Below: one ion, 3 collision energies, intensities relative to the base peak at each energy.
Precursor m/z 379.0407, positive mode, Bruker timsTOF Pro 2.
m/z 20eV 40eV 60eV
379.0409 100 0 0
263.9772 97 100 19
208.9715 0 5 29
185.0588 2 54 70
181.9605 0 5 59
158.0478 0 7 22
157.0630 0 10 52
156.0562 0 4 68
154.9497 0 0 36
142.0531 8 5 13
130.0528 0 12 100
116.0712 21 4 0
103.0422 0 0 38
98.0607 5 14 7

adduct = [M+H]+
formula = C15H15BrN4O3
smiles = O=C(O)C1CCN(C(=O)Nc2cnn(-c3ccccc3Br)c2)C1
